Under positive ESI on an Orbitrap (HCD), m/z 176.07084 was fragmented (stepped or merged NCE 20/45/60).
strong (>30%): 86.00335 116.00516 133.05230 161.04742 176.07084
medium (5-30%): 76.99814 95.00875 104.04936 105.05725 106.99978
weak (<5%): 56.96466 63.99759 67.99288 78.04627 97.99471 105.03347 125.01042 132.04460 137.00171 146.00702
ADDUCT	[M+H]+
FORMULA	C10H9NO2
CLASS	Isoquinolines and derivatives / Isoquinolones and derivatives
NAME	4-methoxy-2h-isoquinolin-1-one
SMILES	COc1c[nH]c(=O)c2ccccc12
